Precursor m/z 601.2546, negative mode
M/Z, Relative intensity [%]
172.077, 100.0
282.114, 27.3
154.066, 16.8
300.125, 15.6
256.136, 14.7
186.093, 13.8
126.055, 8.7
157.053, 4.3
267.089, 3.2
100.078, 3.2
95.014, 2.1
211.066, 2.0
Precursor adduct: [2M-H]-. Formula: C17H19NO4. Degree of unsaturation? 9. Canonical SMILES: CC(C)(CC(=O)NC(c1ccccc1)c1ccco1)C(=O)O. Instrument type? Bruker timsTOF Pro 2. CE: 60 eV. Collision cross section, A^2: 237.6.
